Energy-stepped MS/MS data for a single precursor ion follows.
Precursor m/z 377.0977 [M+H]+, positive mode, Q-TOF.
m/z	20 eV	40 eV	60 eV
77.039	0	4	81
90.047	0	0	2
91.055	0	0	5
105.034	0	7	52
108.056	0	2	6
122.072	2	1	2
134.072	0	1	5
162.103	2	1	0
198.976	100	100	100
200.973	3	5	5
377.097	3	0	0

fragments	198.976 C8H8BrO+, 105.034 C7H5O+, 77.039 C6H5+
formula	C17H21BrN4O
smiles	c1(CNC2CCN(c3ncccn3)CC2)ccc(OC)c(Br)c1
